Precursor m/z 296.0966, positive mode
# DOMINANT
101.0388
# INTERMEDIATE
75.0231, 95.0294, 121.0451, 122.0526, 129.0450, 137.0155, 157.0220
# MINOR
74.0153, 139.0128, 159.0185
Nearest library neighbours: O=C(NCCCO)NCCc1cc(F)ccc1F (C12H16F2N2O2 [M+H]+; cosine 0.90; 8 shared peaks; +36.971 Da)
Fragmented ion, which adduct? [M+H]+
What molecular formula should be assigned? C14H15ClFN3O
Main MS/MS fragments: 157.0220 C8H7ClF+; 137.0155 C8H6Cl+; 122.0526 C8H7F+; 121.0451 C8H6F+; 101.0388 C8H5+; 95.0294 C6H4F+; 75.0231 C6H3+
Which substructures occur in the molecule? secondary amine, benzene ring, aryl fluoride, aryl chloride
Give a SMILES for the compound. CC(NCc1noc(C2CC2)n1)c1ccc(F)cc1Cl
Instrument: Bruker timsTOF Pro 2
CE: 60 eV
CCS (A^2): 167.6
